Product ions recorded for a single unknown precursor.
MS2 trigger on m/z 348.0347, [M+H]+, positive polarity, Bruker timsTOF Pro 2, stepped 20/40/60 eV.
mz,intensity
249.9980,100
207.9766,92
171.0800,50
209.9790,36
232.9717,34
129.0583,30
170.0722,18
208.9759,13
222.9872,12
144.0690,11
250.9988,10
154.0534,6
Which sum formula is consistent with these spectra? C15H14BrN3O2. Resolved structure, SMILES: Brc1ccc2[nH]cc(Cc3noc(C4CCOC4)n3)c2c1.
